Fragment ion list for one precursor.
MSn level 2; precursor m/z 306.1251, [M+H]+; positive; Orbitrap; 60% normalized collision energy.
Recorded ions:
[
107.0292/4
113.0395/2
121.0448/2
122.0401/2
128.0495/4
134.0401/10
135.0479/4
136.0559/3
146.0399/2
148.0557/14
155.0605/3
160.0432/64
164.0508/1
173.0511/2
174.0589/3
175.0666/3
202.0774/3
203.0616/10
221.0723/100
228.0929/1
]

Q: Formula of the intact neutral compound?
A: C15H16FN3O3
Q: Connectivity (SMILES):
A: c1c(C(=O)NC(C)C(=O)OC)nn(-c2cccc(F)c2)c1C
